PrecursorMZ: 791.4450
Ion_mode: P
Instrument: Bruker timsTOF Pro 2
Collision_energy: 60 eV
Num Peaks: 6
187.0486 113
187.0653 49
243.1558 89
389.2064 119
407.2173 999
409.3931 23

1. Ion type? [2M+Na]+
2. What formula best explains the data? C20H28N6O2
3. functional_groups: amide, tertiary amine, pyridine, pyrrolidine, pyrimidine
4. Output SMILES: Cc1nc(C(=O)N(C)Cc2cccc(=O)[nH]2)nc(N2CCC(N(C)C)C2)c1C
